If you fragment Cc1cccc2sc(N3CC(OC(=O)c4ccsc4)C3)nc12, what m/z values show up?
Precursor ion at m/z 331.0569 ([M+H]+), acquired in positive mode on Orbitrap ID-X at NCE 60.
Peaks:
{"peaks": [
  {"MZ": 110.990, "h": 47},
  {"MZ": 123.026, "h": 22},
  {"MZ": 148.021, "h": 9},
  {"MZ": 149.029, "h": 6},
  {"MZ": 150.037, "h": 13},
  {"MZ": 163.045, "h": 46},
  {"MZ": 164.040, "h": 9},
  {"MZ": 176.053, "h": 83},
  {"MZ": 177.048, "h": 6},
  {"MZ": 186.037, "h": 12},
  {"MZ": 188.040, "h": 7},
  {"MZ": 203.064, "h": 100}
]}
